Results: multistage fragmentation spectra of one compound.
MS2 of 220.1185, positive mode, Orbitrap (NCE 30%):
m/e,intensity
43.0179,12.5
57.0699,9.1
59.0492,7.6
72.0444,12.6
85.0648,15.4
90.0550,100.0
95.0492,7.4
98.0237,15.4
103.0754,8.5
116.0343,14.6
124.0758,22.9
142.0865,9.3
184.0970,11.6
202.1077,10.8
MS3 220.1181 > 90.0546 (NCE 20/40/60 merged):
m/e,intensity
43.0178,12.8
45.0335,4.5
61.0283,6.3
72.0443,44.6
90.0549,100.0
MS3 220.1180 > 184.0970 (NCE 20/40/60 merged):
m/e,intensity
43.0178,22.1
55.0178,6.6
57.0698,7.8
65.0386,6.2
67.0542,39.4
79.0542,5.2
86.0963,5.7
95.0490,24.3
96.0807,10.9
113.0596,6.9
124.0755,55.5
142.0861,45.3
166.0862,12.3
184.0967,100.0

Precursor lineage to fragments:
C9H18NO5+ -(C6H10O3)-> C3H8NO2+
C9H18NO5+ -(H4O2)-> C9H14NO3+
ADDUCT	[M+H]+
FORMULA	C9H17NO5
NAME	pantothenic acid
SMILES	CC(C)(CO)C(O)C(=O)NCCC(=O)O
